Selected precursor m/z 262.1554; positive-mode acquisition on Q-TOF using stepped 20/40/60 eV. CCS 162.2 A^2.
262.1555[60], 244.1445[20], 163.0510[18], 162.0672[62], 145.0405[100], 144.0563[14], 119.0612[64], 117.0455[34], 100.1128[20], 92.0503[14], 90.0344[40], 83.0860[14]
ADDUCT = [M+H]+
FORMULA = C14H19N3O2
FRAGMENTS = 244.1445 C14H18N3O+, 162.0672 C8H8N3O+, 145.0405 C8H5N2O+, 144.0563 C8H6N3+, 119.0612 C7H7N2+, 117.0455 C7H5N2+, 100.1128 C6H14N+, 92.0503 C6H6N+
NEUTRAL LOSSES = H2O (water) to 244.1445
GROUPS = amide; alcohol; benzene ring; imidazole
SMILES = CC(C)CC(CO)NC(=O)c1nc2ccccc2[nH]1
